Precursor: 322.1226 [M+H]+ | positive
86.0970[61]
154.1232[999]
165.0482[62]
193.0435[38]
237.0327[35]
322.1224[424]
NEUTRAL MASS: 321.1147
CANDIDATE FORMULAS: C10H22F2NO6P (+0.1 ppm), C15H19N3O3S (+1.9 ppm), C10H20ClN7OS (+4.6 ppm), C13H16FN7S (-5.8 ppm), C17H17F2NO3 (-7.2 ppm); 51 CHNOPSFCl formulas within 10 ppm
FORMULA: C15H19N3O3S
GROUPS: amide; piperidine; thiophene
NAME: 4-[4-oxo-4-(piperidin-1-yl)butyl]-3-(thiophen-2-yl)-4,5-dihydro-1,2,4-oxadiazol-5-one
SMILES: O=C(CCCn1c(-c2cccs2)noc1=O)N1CCCCC1
INSTRUMENT: Bruker timsTOF Pro 2
COLLISION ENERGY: 20 eV
CCS: 173.7
